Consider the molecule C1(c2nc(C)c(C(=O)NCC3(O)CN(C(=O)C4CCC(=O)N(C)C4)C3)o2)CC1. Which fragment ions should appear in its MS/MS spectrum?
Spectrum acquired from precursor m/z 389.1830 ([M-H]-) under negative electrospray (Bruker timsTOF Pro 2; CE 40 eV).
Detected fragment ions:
strong (>30%): 169.099 126.056
medium (5-30%): 164.072 84.045 219.078 112.077 122.061 175.089
weak (<5%): 108.045 96.009 107.063
